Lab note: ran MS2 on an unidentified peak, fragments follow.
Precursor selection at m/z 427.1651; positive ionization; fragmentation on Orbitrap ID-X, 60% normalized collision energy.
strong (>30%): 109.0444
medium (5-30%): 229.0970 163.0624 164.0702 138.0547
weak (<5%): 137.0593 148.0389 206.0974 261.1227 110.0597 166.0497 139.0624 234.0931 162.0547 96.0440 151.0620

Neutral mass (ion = [M+H]+): 427.1651 - 1.0073 = 426.1578 Da.
Mass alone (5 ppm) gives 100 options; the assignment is C23H23FN2O5, error -3.0 ppm, RDBE 13.
Breaking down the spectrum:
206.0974 C12H13FNO+, loss of C11H11NO4
164.0702 C9H10NO2+, loss of C14H14FNO3
163.0624 C9H9NO2+, loss of C14H15FNO3
148.0389 C8H6NO2+, loss of C15H18FNO3
138.0547 C7H8NO2+, loss of C16H16FNO3
137.0593 C8H9O2+, loss of C15H15FN2O3
109.0444 C7H6F+, loss of C16H18N2O5; fluorobenzyl
Taken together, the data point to COc1ccc(NC(=O)Cn2cc(OCc3ccccc3F)c(=O)cc2C)c(OC)c1 (C23H23FN2O5).
Isomers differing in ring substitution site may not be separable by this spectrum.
